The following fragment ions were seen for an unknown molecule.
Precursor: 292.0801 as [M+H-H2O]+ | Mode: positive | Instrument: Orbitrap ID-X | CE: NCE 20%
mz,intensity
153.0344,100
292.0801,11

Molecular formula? C15H16FNO3S. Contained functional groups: amide, alcohol, methoxy, benzene ring, thiophene, aryl fluoride. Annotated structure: COc1ccc(C(=O)NCC(C)(O)c2cccs2)cc1F.
